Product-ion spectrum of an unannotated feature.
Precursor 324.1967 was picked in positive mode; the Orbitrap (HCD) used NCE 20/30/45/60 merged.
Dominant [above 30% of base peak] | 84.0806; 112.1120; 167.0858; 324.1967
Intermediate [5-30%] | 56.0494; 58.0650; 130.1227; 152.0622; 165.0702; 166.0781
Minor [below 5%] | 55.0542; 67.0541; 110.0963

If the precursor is [M+H]+, then M = 324.1967 - 1.0073 = 323.1894 Da.
11 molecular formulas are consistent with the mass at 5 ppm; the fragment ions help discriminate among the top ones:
C18H26FNO3 -0.8 ppm, 52%
C12H27FN5O2P +2.4 ppm, 93%
C21H25NO2 +2.8 ppm, 100%
C11H23F2N7O2 +4.0 ppm, 93%
C15H27F2NO4 -4.3 ppm, 52%
Note: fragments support C21H25NO2 best. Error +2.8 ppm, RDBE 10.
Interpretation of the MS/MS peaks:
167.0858 C13H11+, loss of C8H15NO2
166.0781 C13H10+, loss of C8H16NO2
165.0702 C13H9+, loss of C8H17NO2
130.1227 C7H16NO+, loss of C14H10O
112.1120 C7H14N+, loss of C14H12O2
84.0806 C5H10N+, loss of C16H16O2; tetrahydropyridinium (piperidine type)
58.0650 C3H8N+, loss of C18H18O2
56.0494 C3H6N+, loss of C18H20O2
Substructures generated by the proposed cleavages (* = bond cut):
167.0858 *C(c1ccccc1)c1ccccc1
166.0781 *C(c1ccccc1)c1ccccc1
165.0702 *C(c1ccccc1)c1ccccc1
130.1227 *OC1CCCN(CC)C1
Structure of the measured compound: piperidolate, C21H25NO2, CCN1CCCC(OC(=O)C(c2ccccc2)c2ccccc2)C1.
